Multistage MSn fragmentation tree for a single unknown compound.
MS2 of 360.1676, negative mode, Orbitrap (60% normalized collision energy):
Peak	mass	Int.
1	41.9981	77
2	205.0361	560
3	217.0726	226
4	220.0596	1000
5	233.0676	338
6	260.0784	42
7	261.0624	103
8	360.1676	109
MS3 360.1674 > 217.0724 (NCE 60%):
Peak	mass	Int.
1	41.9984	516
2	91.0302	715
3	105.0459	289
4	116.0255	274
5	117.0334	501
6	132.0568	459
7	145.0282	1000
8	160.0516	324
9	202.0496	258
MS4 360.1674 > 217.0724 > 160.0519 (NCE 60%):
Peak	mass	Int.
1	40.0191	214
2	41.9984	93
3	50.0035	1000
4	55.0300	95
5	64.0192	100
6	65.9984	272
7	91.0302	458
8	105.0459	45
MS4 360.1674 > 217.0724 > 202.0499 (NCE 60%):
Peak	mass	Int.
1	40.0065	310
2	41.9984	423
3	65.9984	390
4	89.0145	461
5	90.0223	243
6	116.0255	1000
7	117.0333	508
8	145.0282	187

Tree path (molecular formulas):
C17H22N5O4- -(C7H13NO2)-> C10H9N4O2- -(CH3)-> C9H6N4O2-
Adduct: [M-H]-
Formula: C17H23N5O4
Smiles: Cn1c(=O)c2nc(CCC(=O)NC3CCCCC3)c(=O)[nH]c2n(C)c1=O
